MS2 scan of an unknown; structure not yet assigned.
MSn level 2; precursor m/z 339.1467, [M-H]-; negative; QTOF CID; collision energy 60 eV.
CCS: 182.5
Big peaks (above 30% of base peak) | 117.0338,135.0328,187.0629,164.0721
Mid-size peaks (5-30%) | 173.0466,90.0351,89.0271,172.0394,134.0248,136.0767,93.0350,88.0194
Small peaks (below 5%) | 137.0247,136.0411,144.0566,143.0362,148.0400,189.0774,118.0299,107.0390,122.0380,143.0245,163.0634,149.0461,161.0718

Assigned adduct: [M-H]-. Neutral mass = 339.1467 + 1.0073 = 340.1540 Da.
How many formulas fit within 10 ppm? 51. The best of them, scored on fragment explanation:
C11H20N10OS -0.7 ppm, 100%
C18H20N4O3 +1.3 ppm, 100%
C15H21FN4O4 -2.1 ppm, 100%
C16H25N2O4P -3.6 ppm, 100%
Tied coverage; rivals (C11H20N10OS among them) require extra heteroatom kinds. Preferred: C18H20N4O3, +1.3 ppm, RDBE 11.
Main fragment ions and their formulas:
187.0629 C9H7N4O-, loss of C9H12O2
173.0466 C8H5N4O-, loss of C10H14O2
172.0394 C10H6NO2-, loss of C8H13N3O
164.0721 C9H10NO2-, loss of C9H9N3O
117.0338 C8H5O-, loss of C10H14N4O2
These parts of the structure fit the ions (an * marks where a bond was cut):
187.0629 *N(CC)C(=O)c1ccc2[nH]nnc2c1
164.0721 *N(*)Cc1ccc(OC)c(OC)c1
Record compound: N-[(3,4-dimethoxyphenyl)methyl]-N-ethyl-1H-1,2,3-benzotriazole-5-carboxamide [C18H20N4O3] CCN(Cc1ccc(OC)c(OC)c1)C(=O)c1ccc2[nH]nnc2c1
